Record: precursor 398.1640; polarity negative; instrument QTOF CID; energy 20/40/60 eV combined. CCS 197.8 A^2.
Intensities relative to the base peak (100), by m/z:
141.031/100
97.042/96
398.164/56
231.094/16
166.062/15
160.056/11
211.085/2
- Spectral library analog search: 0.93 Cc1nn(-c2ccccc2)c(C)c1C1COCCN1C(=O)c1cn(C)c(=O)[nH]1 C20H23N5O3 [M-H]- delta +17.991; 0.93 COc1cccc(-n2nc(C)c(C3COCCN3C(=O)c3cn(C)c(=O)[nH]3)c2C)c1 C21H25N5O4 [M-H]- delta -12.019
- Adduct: [M-H]-
- Elemental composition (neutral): C20H22FN5O3
- Annotated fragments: 231.094 C13H12FN2O-; 166.062 C7H8N3O2-; 160.056 C10H7FN-
- Candidate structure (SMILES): Cc1nn(-c2ccccc2F)c(C)c1C1COCCN1C(=O)c1cn(C)c(=O)[nH]1
